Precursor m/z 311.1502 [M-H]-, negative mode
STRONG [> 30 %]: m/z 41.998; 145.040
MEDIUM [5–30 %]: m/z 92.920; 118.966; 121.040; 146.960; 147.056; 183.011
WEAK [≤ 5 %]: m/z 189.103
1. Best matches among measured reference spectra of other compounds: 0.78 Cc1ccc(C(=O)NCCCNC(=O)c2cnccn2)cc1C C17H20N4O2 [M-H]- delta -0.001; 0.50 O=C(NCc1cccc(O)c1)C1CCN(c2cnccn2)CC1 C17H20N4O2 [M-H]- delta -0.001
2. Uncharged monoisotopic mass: 312.1586
3. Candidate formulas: C10H17FN10O (+1.3 ppm), C17H20N4O2 (-3.7 ppm), C15H19F3N4 (+4.1 ppm), C9H22ClFN8O (-4.6 ppm); 18 CHNOPSFCl formulas within 5 ppm
4. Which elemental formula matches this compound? C17H20N4O2
5. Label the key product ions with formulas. 189.103 C11H13N2O-, 147.056 C8H7N2O-, 145.040 C8H5N2O-, 121.040 C6H5N2O-, 41.998 CNO-
6. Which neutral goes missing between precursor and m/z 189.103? C6H6N2O
7. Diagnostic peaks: 41.998 = cyanate
8. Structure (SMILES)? C(C)N(CC)c1ccc(C=NNC(=O)c2ccncc2)c(O)c1
9. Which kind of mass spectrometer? Orbitrap ID-X
10. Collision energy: NCE 60
